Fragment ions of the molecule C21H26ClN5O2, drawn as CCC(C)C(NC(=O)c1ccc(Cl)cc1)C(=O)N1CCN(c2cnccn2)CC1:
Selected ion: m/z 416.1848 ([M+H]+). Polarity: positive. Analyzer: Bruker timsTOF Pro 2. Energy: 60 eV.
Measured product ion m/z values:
STRONG, >30%: 122.072, 138.995
MEDIUM, 5-30%: 111.000, 165.114
WEAK, <5%: 95.061, 148.087
Ion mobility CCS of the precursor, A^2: 194.9
